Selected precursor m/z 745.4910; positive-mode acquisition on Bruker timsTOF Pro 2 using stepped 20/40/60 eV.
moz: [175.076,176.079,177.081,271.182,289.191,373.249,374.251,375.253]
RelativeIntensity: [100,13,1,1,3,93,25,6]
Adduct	[2M+H]+
Formula	C22H32N2O3
Fragments	373.249 C22H33N2O3+; 175.076 C11H11O2+
Smiles	CC1CN(C(=O)C(C)(C)C)CC(C)N1C(=O)c1cccc2c1OCC2(C)C
Name	1-[4-(3,3-dimethyl-2,3-dihydro-1-benzofuran-7-carbonyl)-3,5-dimethylpiperazin-1-yl]-2,2-dimethylpropan-1-one
